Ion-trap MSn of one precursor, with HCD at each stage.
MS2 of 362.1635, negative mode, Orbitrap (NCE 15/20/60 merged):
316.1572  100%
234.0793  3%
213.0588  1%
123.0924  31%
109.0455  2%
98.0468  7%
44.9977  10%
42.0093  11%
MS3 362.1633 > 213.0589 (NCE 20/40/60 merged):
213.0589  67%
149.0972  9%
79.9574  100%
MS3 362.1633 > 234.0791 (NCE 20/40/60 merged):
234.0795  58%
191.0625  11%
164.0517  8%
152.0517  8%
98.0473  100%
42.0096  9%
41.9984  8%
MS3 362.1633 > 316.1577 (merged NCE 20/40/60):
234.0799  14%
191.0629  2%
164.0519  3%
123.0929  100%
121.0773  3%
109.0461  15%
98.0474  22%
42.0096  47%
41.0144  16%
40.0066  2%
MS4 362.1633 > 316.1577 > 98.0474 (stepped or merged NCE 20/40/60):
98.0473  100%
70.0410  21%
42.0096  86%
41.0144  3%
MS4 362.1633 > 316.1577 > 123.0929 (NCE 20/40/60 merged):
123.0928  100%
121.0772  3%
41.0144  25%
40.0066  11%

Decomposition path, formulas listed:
C17H21FN5O3- -(CH2O2)-> C16H19FN5O- -(C14H15FO)-> C2H4N5-
Fragmented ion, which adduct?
[M+HCOO]-
State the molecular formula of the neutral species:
C16H20FN5O
Give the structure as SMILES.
c1cc(CC(=O)NCc2nnnn2C2CCCCC2)ccc1F
